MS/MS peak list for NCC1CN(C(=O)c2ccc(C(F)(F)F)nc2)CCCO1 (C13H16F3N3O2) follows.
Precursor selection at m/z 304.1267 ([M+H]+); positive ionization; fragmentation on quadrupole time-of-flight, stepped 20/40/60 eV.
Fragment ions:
|Peak|m/z|Int.|
|---:|---:|---:|
|1|70.066|22|
|2|94.066|29|
|3|96.025|88|
|4|96.081|59|
|5|114.092|163|
|6|126.015|116|
|7|146.022|850|
|8|174.017|1000|
|9|203.043|22|
|10|231.075|249|
|11|232.064|94|
|12|257.090|29|
|13|287.101|918|
|14|304.127|734|
Collision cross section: 171.0
